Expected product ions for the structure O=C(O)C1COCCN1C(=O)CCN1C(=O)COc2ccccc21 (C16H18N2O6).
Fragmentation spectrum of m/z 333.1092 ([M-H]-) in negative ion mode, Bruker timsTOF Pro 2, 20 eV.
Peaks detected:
strong [above 30% of base peak]	148.0400 [C8H6NO2-] / 184.0613 [C8H10NO4-]
medium [5-30%]	71.0141 [C3H3O2-] / 333.1082 [C16H17N2O6-]
weak [below 5%]	120.0453 [C7H6NO-] / 140.0715 [C7H10NO2-]
